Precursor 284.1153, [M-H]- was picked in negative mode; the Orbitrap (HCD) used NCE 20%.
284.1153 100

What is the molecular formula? C14H15N5O2
What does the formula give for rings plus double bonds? 10
